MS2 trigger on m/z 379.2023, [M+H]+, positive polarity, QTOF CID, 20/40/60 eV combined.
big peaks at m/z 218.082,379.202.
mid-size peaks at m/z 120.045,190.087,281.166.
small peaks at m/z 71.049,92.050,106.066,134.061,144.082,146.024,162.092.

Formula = C23H26N2O3
Smiles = Cc1cc(C)c2c(c1)CCN(C(=O)c1cccc(NC(=O)C3CCCO3)c1)C2
Name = N-[3-(6,8-dimethyl-1,2,3,4-tetrahydroisoquinoline-2-carbonyl)phenyl]oxolane-2-carboxamide
